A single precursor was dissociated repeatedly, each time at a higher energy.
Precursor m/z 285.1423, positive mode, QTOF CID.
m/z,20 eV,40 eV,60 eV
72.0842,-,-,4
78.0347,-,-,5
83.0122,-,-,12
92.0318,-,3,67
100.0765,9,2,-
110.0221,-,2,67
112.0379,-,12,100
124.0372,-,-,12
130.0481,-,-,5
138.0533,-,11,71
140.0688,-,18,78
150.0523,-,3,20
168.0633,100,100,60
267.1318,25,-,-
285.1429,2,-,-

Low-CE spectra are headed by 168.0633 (C6H9F3NO+); high-CE spectra are headed by 112.0379 (C3H5F3N+).
adduct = [M+H]+
fragments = 267.1318 C11H18F3N2O2+; 168.0633 C6H9F3NO+; 150.0523 C6H7F3N+; 140.0688 C5H9F3N+; 138.0533 C5H7F3N+; 124.0372 C4H5F3N+; 112.0379 C3H5F3N+; 110.0221 C3H3F3N+
formula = C11H19F3N2O3
smiles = CC(C)(O)CNC(=O)C1COCCN1CC(F)(F)F
name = N-(2-hydroxy-2-methylpropyl)-4-(2,2,2-trifluoroethyl)morpholine-3-carboxamide
